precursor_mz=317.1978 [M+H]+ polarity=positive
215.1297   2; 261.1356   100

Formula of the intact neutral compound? C17H24N4O2. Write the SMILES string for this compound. Cn1ncc2c(N3CCC(C(=O)OC(C)(C)C)CC3)ccnc21. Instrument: Bruker timsTOF Pro 2. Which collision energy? 40 eV. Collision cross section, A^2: 180.5.
